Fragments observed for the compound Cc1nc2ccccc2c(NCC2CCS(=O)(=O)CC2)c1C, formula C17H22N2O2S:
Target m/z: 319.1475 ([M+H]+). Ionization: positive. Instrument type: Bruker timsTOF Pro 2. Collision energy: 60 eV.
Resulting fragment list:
LARGE (above 30% of base peak) | 158.0846 [C10H10N2+] 172.0999 [C11H12N2+] 173.1079 [C11H13N2+] 185.1077 [C12H13N2+]
MEDIUM (5-30%) | 79.0545 [C6H7+] 81.0703 [C6H9+] 130.0661 131.0729 156.0792 [C11H10N+] 157.0767 [C10H9N2+] 157.0892 [C11H11N+] 171.0922 [C11H11N2+]
Ion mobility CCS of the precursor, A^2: 176.2
